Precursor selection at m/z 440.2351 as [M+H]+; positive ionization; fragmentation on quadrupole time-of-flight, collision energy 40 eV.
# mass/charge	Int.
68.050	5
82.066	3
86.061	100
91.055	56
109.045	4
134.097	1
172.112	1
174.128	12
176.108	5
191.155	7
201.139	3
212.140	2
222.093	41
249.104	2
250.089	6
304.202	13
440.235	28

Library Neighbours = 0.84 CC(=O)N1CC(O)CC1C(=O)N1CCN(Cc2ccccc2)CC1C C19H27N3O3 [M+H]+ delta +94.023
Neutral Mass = 439.2271
Formula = C25H30FN3O3
Fragments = 304.202 C17H26N3O2+; 222.093 C12H13FNO2+; 86.061 C4H8NO+
Diagnostic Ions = 109.045 = fluorobenzyl
Smiles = O=C(NC1CC(C)N(Cc2ccccc2)C1)C1CC(O)CN1C(=O)Cc1ccccc1F
